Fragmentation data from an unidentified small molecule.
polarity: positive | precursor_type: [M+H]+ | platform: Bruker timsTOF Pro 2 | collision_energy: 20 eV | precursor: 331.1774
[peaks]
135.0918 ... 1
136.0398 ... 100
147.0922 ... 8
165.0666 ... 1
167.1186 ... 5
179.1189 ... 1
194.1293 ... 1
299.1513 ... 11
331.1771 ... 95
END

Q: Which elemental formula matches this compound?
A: C17H22N4O3
Q: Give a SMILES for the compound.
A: COCC1CN(C(=O)c2cccnc2OC)CC1c1cnn(C)c1
